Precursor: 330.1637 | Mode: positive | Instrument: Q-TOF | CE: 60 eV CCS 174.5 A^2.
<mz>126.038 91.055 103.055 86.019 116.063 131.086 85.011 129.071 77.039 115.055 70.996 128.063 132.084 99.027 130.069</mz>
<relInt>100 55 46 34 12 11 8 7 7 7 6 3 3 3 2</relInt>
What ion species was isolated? [M+H]+
Candidate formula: C18H23N3OS
Resolved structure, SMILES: Cc1nc(CNC(=O)N(C)CC2(c3ccccc3)CC2)sc1C
